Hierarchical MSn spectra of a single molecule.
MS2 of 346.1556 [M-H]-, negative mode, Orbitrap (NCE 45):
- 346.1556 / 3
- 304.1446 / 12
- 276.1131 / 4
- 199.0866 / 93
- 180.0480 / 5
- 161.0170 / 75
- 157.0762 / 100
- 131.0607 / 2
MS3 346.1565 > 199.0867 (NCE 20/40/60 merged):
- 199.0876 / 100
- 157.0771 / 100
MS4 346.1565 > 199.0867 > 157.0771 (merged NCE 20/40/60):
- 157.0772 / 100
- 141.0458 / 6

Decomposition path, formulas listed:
C21H20N3O2- -(C9H9NO)-> C12H11N2O- -(C2H2O)-> C10H9N2-
1. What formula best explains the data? C21H21N3O2
2. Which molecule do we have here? 7-ACETAMIDO-2-METHYL-N-(1-PHENYLETHYL)QUINOLINE-5-CARBOXAMIDE
3. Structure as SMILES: CC(=O)Nc1cc(C(=O)NC(C)c2ccccc2)c2ccc(C)nc2c1
